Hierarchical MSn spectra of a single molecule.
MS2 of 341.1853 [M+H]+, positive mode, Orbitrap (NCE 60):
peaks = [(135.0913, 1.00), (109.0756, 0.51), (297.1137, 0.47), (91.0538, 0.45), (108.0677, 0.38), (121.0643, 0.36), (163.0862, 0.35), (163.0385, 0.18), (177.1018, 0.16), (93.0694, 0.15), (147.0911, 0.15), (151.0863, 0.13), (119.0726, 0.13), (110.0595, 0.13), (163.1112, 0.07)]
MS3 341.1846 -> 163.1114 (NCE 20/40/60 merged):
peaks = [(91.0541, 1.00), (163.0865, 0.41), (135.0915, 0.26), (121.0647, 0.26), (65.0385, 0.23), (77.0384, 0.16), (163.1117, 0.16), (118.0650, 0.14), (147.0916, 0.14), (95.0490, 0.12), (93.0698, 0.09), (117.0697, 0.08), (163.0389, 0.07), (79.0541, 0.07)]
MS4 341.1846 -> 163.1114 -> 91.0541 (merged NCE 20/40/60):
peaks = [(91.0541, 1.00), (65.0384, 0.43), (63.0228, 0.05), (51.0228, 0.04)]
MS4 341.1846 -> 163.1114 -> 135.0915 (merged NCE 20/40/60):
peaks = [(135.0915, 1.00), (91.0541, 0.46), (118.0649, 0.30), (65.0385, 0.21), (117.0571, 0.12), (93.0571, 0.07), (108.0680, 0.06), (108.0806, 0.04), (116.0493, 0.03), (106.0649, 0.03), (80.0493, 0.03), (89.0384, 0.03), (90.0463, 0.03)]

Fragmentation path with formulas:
C20H25N2O3+ -(C9H10N2O2)-> C11H15O+ -(C4H8O)-> C7H7+
- What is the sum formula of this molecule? C20H24N2O3
- Can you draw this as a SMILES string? CC(=O)Nc1cccc(NC(=O)C(C)Oc2ccc(C(C)C)cc2)c1
- Which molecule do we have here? N-[3-(acetylamino)phenyl]-2-(4-isopropylphenoxy)propanamide
